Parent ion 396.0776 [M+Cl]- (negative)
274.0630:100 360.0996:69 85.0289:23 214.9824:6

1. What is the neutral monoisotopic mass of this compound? 361.1081
2. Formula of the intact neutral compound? C19H20ClNO4
3. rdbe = 10
4. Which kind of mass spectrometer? Orbitrap ID-X
5. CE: 20% (normalized)
